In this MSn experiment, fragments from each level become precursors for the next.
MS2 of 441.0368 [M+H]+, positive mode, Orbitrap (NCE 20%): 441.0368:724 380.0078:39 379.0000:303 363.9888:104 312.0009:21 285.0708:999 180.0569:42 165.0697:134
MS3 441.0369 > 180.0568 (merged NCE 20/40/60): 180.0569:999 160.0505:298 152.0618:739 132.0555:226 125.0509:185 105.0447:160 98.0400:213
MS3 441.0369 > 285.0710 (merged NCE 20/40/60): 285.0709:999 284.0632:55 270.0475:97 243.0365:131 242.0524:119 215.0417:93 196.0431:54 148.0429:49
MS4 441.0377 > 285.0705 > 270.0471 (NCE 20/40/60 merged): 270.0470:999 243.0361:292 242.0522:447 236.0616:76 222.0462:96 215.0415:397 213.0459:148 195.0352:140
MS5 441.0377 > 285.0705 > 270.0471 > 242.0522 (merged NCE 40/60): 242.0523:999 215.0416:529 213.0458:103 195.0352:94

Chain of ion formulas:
C17H16BrF2N4O3+ -(C9H9BrFNO2)-> C8H7FN3O+
formula	C17H15BrF2N4O3
name	Binimetinib
smiles	Cn1cnc2c(F)c(Nc3ccc(Br)cc3F)c(C(=O)NOCCO)cc21
